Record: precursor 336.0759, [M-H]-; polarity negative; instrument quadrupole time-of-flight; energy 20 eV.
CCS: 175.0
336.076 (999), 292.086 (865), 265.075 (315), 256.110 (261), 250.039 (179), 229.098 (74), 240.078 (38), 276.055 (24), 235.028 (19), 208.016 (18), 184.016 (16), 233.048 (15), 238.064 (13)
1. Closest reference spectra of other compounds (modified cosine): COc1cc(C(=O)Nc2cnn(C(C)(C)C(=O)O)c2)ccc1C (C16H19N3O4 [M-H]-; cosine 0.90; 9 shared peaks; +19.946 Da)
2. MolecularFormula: C15H16ClN3O4
3. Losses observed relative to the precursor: CO2 (carbon dioxide) to 292.086
4. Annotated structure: COc1cc(C(=O)Nc2cnn(C(C)(C)C(=O)O)c2)ccc1Cl
5. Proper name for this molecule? 2-[4-(4-chloro-3-methoxybenzamido)-1H-pyrazol-1-yl]-2-methylpropanoic acid
